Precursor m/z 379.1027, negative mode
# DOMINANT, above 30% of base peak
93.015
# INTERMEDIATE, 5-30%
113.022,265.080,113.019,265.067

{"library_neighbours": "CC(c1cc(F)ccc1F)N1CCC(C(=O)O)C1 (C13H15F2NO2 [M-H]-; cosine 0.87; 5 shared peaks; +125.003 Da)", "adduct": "[M-H]-", "neutral_mass": "380.1103", "formula": "C19H19ClF2N2O2", "precursor_ion": "C19H18ClF2N2O2-", "fragments": "113.022 C6H3F2-, 93.015 C6H2F-", "groups": "amide, benzene ring, aryl fluoride, aryl chloride", "smiles": "CN(Cc1cccc(Cl)c1)C(=O)CCCNC(=O)c1ccc(F)cc1F", "instrument": "Bruker timsTOF Pro 2", "collision_energy": "20/40/60 eV combined", "ccs": "187.1"}
